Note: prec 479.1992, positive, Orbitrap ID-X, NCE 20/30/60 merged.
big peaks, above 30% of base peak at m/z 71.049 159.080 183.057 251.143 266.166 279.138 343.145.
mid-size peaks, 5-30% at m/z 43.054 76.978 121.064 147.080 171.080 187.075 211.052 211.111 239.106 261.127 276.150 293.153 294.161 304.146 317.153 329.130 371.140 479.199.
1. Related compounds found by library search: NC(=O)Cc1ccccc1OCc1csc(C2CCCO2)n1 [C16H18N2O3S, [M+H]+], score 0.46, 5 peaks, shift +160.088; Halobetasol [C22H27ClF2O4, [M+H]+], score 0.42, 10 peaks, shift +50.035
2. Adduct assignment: [M+H]+
3. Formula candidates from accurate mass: C13H33ClFN10O2PS (+0.1 ppm), C26H32ClFO5 (-0.6 ppm), C20H40Cl2O6S (-0.7 ppm); 143 CHNOPSFCl formulas within 5 ppm
4. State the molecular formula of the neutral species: C26H32ClFO5
5. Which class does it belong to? Steroids and steroid derivatives / Pregnane steroids
6. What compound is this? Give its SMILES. CCCC(=O)OC1(C(=O)CCl)C(C)CC2C3CCC4=CC(=O)C=CC4(C)C3(F)C(=O)CC21C
7. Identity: clobetasone butyrate
